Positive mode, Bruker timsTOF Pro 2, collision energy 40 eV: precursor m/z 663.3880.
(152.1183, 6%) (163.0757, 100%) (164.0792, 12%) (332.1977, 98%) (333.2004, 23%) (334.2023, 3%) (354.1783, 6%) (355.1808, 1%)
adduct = [2M+H]+
formula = C18H25N3O3
smiles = COc1c(C)cc(C(=O)N2CCC(N3CCNC3=O)CC2)cc1C
name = 1-[1-(4-methoxy-3,5-dimethylbenzoyl)piperidin-4-yl]imidazolidin-2-one
